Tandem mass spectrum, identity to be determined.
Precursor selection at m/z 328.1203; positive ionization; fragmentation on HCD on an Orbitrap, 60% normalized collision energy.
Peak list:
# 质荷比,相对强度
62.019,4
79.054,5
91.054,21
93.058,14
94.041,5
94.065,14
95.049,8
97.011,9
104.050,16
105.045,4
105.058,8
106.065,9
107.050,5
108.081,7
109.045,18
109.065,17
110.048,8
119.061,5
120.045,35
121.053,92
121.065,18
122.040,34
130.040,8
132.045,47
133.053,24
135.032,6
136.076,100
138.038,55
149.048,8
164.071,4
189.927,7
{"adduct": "[M+H]+", "neutral_mass": "327.1132", "fragments": "136.076 C8H10NO+; 132.045 C8H6NO+; 120.045 C7H6NO+; 109.045 C7H6F+; 91.054 C7H7+", "formula": "C16H14FN5O2", "smiles": "COc1ccccc1NC(=O)Cn1nnc(-c2ccccc2F)n1", "name": "2-[5-(2-Fluoro-phenyl)-tetrazol-2-yl]-N-(2-methoxy-phenyl)-acetamide"}
